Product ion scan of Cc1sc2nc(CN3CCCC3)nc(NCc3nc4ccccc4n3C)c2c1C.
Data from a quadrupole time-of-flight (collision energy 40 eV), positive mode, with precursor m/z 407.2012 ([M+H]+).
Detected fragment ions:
strong (>30%): 133.077 145.077 204.060 275.132 336.128 407.202
medium (5-30%): 177.048 261.117
